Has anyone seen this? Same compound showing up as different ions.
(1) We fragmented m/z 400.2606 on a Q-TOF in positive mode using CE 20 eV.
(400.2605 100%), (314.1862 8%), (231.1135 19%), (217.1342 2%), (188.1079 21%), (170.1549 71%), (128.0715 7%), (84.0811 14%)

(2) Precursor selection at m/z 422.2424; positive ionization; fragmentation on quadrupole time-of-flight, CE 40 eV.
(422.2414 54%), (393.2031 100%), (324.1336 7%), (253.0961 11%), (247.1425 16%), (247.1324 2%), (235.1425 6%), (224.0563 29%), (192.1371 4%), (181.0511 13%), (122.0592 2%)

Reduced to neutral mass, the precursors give 399.2533 from 400.2606 as [M+H]+, 399.2532 from 422.2424 as [M+Na]+.
Q: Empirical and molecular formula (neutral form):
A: C23H33N3O3
Q: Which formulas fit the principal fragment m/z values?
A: from the [M+Na]+ precursor, 393.2031 C21H28N3NaO3+, 253.0961 C15H13N2O2+, 247.1425 C12H20N2NaO2+, 235.1425 C11H20N2NaO2+, 224.0563 C11H9N2NaO2+
Q: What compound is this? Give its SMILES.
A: CCOc1cccc2[nH]cc(CCNC(=O)N3CCC(OC4CCCC4)CC3)c12
